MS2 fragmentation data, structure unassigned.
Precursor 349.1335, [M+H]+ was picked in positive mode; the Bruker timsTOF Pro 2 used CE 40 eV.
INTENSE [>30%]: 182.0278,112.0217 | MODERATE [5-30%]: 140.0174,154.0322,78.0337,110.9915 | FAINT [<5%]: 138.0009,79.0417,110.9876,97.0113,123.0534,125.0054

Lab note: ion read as [M+H]+, so M = 349.1335 - 1.0073 = 348.1262 Da.
Taking C16H20N4O3S from the 88 candidates at 10 ppm (+1.8 ppm error, RDBE 9).
Here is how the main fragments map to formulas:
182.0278 C8H8NO2S+, loss of C8H13N3O
154.0322 C7H8NOS+, loss of C9H13N3O2
140.0174 C6H6NOS+, loss of C10H15N3O2
138.0009 C6H4NOS+, loss of C10H17N3O2
112.0217 C5H6NS+, loss of C11H15N3O3
110.9915 C5H3OS+, loss of C11H18N4O2
78.0337 C5H4N+, loss of C11H17N3O3S
Substructures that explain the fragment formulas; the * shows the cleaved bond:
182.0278 *C(=O)c1ccc(CNC(C)=O)s1
154.0322 *c1ccc(CNC(C)=O)s1
112.0217 *NCc1ccc(*)s1
110.9915 *C(=O)c1ccc(*)s1
Our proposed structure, CCc1nc(C2CCCN2C(=O)c2ccc(CNC(C)=O)s2)no1, matches the formula C16H20N4O3S.
Stereochemistry: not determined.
